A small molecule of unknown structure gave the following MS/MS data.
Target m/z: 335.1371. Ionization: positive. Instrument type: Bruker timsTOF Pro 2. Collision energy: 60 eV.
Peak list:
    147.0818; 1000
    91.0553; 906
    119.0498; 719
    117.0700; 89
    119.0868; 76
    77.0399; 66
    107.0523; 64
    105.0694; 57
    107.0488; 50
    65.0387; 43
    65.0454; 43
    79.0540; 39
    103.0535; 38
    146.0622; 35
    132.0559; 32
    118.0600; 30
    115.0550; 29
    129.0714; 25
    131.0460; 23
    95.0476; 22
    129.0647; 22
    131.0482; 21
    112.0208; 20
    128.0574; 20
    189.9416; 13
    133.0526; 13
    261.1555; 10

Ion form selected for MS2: [M+Na]+
Elemental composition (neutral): C18H20N2O3
Substructure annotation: amide; benzene ring
Best-matching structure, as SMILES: CC1Cc2cc(CNC(=O)c3noc4c3CCCC4)ccc2O1
Title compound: N-[(2-methyl-2,3-dihydro-1-benzofuran-5-yl)methyl]-4,5,6,7-tetrahydro-1,2-benzoxazole-3-carboxamide
